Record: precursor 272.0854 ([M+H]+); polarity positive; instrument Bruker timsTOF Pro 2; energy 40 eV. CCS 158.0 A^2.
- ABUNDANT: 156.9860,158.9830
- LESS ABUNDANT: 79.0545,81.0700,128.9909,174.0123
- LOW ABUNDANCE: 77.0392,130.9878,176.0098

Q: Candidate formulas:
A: C13H15ClFNO2 (+2.2 ppm), C11H14FN3O2S (-3.5 ppm), C8H16Cl2FN5 (+5.3 ppm), C7H10FN9S (+6.4 ppm), C15H14NO2P (+7.0 ppm); 27 CHNOPSFCl formulas within 10 ppm
Q: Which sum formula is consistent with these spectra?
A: C13H15ClFNO2
Q: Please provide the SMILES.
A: O=C(NCCC1CCCO1)c1cc(Cl)ccc1F
